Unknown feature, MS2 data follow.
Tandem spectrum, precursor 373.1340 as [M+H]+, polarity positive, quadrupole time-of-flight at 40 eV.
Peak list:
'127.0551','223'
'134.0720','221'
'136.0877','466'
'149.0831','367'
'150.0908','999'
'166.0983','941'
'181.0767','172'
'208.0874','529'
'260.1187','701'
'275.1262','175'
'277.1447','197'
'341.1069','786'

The [M+H]+ assignment implies a neutral mass of 373.1340 - 1.0073 = 372.1267 Da.
113 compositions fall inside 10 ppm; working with C18H20N4O3S (+3.0 ppm; RDBE 11).
Observed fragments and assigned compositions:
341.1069 C17H17N4O2S+, loss of methanol (CH4O)
166.0983 C8H12N3O+, loss of C10H9NO2S
149.0831 C7H9N4+, loss of C11H12O3S
136.0877 C7H10N3+, loss of C11H11NO3S
134.0720 C7H8N3+, loss of C11H13NO3S
127.0551 C10H7+, loss of C8H14N4O3S
Assign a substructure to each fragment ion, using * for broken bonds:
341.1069 *Cc1nc2n(n1)CCCC2NS(=O)(=O)c1ccc2ccccc2c1
166.0983 *C1CCCn2nc(COC)nc21
149.0831 *Cc1nc2n(n1)CCCC2N*
136.0877 *Cc1nc2n(n1)CCCC2*
Match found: C18H20N4O3S / COCc1nc2n(n1)CCCC2NS(=O)(=O)c1ccc2ccccc2c1
